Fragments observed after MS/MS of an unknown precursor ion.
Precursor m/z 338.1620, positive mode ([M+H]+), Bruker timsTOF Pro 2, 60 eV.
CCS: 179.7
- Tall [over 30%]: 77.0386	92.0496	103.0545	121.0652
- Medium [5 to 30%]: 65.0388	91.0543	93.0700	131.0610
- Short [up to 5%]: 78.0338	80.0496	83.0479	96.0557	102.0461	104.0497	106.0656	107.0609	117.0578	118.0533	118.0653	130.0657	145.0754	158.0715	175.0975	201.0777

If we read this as [M+H]+, the neutral should be 338.1620 - 1.0073 = 337.1547 Da.
Formula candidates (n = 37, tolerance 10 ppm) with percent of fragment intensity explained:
C15H20FN5O3 -0.9 ppm, 100%
C16H24N3O3P -2.4 ppm, 100%
C18H19N5O2 +2.5 ppm, 100%
C13H20ClN9 +5.1 ppm, 100%
Coverage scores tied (C18H19N5O2, C13H20ClN9); formula set to C18H19N5O2 (+2.5 ppm, RDBE 12).
Fragment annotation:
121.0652 C8H9O+, loss of C10H11N5O
103.0545 C8H7+, loss of C10H13N5O2
92.0496 C6H6N+, loss of C12H14N4O2
91.0543 C7H7+, loss of C11H13N5O2; benzyl/tropylium
77.0386 C6H5+, loss of C12H15N5O2; phenyl
Product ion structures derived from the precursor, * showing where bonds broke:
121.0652 *CCc1ccccc1O
103.0545 *CCc1ccccc1*
92.0496 *Cc1ccccn1
91.0543 *Cc1ccccc1*
Formula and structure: C18H19N5O2; O=C(NCCc1ccccc1O)Nc1ccn(Cc2ccccn2)n1
